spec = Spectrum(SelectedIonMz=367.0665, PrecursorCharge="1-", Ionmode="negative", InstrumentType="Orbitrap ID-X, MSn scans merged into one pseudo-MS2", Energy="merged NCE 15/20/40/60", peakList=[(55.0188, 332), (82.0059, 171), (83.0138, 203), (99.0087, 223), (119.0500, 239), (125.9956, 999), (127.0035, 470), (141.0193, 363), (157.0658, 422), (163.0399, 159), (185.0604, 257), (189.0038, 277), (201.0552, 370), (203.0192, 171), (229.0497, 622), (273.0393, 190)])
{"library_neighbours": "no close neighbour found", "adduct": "[M-H]-", "formula": "C16H16O10", "precursor_ion": "C16H15O10-", "fragments": "229.0497 C13H9O4-; 141.0193 C6H5O4-; 127.0035 C5H3O4-; 125.9956 C5H2O4-; 55.0188 C3H3O-", "class": "Phenylpropanoids and polyketides > Cinnamic acids and derivatives > Hydroxycinnamic acids and derivatives", "smiles": "COC(=O)C(O)(CC(=O)O)C(OC(=O)C=Cc1ccc(O)cc1)C(=O)O", "name": "3-hydroxy-2-[(E)-3-(4-hydroxyphenyl)prop-2-enoyl]oxy-3-methoxycarbonylpentanedioic acid"}
